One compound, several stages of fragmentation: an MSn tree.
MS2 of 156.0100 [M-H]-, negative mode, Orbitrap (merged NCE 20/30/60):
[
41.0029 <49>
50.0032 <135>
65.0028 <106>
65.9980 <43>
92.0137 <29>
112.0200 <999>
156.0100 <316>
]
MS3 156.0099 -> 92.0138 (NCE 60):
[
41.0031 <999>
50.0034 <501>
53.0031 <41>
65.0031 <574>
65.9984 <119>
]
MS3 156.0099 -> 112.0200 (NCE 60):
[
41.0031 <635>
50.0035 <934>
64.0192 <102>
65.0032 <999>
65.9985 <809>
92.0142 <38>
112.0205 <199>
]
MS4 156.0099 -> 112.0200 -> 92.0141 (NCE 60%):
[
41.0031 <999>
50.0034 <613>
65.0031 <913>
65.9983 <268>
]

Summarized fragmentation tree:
C6H3FNO3- -(CHFO2)-> C5H2NO-
C6H3FNO3- -(CO2)-> C5H3FNO- -(FH)-> C5H2NO-
Question: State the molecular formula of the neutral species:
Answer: C6H4FNO3
Question: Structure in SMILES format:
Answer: O=C(O)c1c[nH]cc(F)c1=O
